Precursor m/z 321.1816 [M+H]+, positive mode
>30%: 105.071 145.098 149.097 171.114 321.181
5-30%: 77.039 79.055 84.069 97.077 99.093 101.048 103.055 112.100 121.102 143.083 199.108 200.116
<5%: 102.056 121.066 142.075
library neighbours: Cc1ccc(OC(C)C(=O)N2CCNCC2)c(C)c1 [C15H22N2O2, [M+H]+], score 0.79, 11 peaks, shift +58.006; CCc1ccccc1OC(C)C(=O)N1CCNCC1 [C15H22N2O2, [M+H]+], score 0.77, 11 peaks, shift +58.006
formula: C17H24N2O4
fragments: 171.114 C8H15N2O2+; 149.097 C10H13O+; 105.071 C8H9+
diagnostic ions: 77.039 = phenyl
smiles: Cc1ccc(C)c(OC(C)C(=O)N2CCN(CC(=O)O)CC2)c1
instrument: Bruker timsTOF Pro 2
collision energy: stepped 20/40/60 eV
ccs: 175.3
